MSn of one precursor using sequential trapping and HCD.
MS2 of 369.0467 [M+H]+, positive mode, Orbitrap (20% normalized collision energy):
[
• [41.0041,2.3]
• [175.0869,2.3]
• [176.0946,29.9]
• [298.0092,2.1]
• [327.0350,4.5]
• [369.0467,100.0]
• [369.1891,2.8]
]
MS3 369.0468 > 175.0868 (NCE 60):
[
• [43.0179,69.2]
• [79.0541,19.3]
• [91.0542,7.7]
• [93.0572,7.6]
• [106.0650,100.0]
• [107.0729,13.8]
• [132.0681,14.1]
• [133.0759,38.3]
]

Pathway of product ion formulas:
C16H15ClFN2O3S+ -(C6H4ClFO2S)-> C10H11N2O+
Q: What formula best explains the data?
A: C16H14ClFN2O3S
Q: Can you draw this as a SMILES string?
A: CC(=O)N1Cc2ccc(NS(=O)(=O)c3cc(F)cc(Cl)c3)cc2C1
